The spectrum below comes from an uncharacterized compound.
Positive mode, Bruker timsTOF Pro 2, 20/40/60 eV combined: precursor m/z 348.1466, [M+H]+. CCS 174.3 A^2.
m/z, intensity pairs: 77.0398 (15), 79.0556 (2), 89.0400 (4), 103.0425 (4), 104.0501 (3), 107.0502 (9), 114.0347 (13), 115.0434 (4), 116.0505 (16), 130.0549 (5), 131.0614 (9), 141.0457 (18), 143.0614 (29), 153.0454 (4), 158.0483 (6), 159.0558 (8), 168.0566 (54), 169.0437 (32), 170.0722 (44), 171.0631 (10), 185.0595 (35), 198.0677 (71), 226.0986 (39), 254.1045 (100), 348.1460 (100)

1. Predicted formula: C19H17N5O2
2. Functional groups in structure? benzene ring; pyrimidine
3. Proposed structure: O=c1c2nnn(-c3ccccc3)c2ncn1CCCOc1ccccc1
